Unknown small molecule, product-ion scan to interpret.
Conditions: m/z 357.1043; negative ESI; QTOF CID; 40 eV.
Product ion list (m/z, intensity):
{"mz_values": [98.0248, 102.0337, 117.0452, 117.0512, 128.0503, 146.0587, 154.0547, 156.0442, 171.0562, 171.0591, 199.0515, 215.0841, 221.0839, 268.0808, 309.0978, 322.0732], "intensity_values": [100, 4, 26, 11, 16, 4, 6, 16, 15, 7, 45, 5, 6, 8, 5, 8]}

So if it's [M-H]-, the molecule itself is 357.1043 + 1.0073 = 358.1116 Da.
10 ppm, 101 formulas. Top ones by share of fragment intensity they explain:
C12H13F3N8O2 +0.6 ppm, 100%
C9H14F4N8O3 -2.6 ppm, 100%
C19H16F2N2O3 -3.7 ppm, 100%
Tie-break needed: C19H16F2N2O3 = C12H13F3N8O2 on fragment coverage. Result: C19H16F2N2O3 (-3.7 ppm, RDBE 12).
Sub-formulas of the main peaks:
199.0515 C11H7N2O2-, loss of C8H8F2O
156.0442 C10H6NO-, loss of C9H9F2NO2
128.0503 C9H6N-, loss of C10H9F2NO3
117.0452 C7H5N2-, loss of C12H10F2O3
98.0248 C4H4NO2-, loss of C15H11F2NO
Give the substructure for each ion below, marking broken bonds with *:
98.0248 *N1C(=O)CCC1=O
Annotated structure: N-[1-(2,4-difluorophenyl)ethyl]-4-(2,5-dioxopyrrolidin-1-yl)benzamide (C19H16F2N2O3), CC(NC(=O)c1ccc(N2C(=O)CCC2=O)cc1)c1ccc(F)cc1F
